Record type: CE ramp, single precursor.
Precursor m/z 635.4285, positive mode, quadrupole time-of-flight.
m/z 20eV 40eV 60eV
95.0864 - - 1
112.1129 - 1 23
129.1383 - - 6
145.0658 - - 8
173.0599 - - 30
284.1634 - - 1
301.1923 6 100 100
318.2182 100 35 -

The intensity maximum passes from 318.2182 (C18H28N3O2+) at low energy to 301.1923 (C18H25N2O2+) at high energy.
adduct: [2M+H]+
formula: C18H27N3O2
smiles: COc1cccc2c1CCC2(N)C(=O)NCCC1CCNCC1
